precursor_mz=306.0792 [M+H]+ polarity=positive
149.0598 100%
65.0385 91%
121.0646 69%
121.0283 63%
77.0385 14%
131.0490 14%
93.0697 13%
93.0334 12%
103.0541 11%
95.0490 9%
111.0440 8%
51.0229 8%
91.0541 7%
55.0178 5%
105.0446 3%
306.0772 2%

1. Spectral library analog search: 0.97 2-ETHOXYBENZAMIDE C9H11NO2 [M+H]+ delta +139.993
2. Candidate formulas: C15H15NO4S (-0.8 ppm), C16H8FN5O (+2.1 ppm), C9H16N5O3PS (+2.5 ppm); 28 CHNOPSFCl formulas within 5 ppm
3. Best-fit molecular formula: C15H15NO4S
4. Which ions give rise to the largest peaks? 149.0598 C9H9O2+; 131.0490 C9H7O+; 121.0646 C8H9O+; 121.0283 C7H5O2+; 93.0697 C7H9+; 93.0334 C6H5O+; 77.0385 C6H5+; 65.0385 C5H5+
5. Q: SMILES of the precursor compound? CCOc1ccccc1C(=O)Nc1ccsc1C(=O)OC
6. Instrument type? Orbitrap ID-X, MSn scans merged into one pseudo-MS2
7. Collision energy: NCE 15/20/40/60 merged
